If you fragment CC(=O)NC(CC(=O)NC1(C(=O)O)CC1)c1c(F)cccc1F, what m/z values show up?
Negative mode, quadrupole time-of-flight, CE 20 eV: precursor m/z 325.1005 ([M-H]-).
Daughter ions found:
strong (>30%): 162.0363 [C9H5FNO-] 266.0634 [C13H10F2NO3-] 246.0572 [C13H9FNO3-] 325.1017 [C15H15F2N2O4-]
medium (5-30%): 100.0408 [C4H6NO2-] 202.0678 [C12H9FNO-]
weak (<5%): 200.0712 113.0207 [C6H3F2-] 141.0663 [C6H9N2O2-] 199.0868 305.0956 [C15H14FN2O4-] 200.0517 [C12H7FNO-] 222.0725
